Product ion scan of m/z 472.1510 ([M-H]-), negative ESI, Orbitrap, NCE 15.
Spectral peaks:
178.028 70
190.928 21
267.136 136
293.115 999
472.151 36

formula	C22H19F4N7O
class	Organoheterocyclic compounds > Azoles > Pyrazoles
groups	urea, benzene ring, pyrazole, pyrimidine, trifluoromethyl, aryl fluoride
smiles	CC(C)n1nc(-c2ccc(NC(=O)Nc3cc(C(F)(F)F)ccc3F)cc2)c2c(N)ncnc21
name	AD80
